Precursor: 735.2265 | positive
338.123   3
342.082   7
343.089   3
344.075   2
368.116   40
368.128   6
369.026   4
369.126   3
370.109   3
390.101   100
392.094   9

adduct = [2M+H]+
formula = C18H17N5O2S
instrument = Bruker timsTOF Pro 2
collision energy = 20 eV
ccs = 246.2
